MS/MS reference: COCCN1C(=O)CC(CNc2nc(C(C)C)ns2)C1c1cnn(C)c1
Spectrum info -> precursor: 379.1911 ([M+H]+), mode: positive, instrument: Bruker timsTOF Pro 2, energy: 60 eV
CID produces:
80.0499:14[C5H6N+] 87.0015:7[C2H3N2S+] 92.0499:6[C6H6N+] 93.0451:6[C5H5N2+] 93.0577:6[C6H7N+] 94.0656:31[C6H8N+] 95.0613:43[C5H7N2+] 102.0377:19 105.0450:9[C6H5N2+] 106.0530:5[C6H6N2+] 106.0655:8[C7H8N+] 118.0526:8[C7H6N2+] 119.0607:9[C7H7N2+] 121.0769:100[C7H9N2+] 133.0769:58[C8H9N2+] 135.0923:6[C8H11N2+] 149.0713:18[C8H9N2O+] 156.0595:47[C6H10N3S+] 161.0715:10[C9H9N2O+] 192.1137:5[C10H14N3O+]
